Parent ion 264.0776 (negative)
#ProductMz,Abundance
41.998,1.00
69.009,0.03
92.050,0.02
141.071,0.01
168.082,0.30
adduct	[M-H]-
formula	C15H11N3O2
diagnostic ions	41.998 = cyanate
name	DHODH-IN-11
smiles	N#CC(=NO)C(=O)Nc1ccc(-c2ccccc2)cc1
instrument	Orbitrap ID-X
collision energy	NCE 60%
